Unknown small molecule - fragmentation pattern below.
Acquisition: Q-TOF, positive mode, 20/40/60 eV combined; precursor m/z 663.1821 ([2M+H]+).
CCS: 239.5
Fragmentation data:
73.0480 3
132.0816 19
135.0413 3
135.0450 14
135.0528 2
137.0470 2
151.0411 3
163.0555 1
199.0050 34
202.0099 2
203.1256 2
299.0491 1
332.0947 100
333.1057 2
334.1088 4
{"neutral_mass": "331.0878", "fragments": "332.0947 C17H18NO4S+, 199.0050 C8H7O4S+, 135.0450 C8H7O2+, 132.0816 C9H10N+", "formula": "C17H17NO4S", "smiles": "O=S(=O)(c1ccc2c(c1)OCCO2)N1CCc2ccccc2C1"}
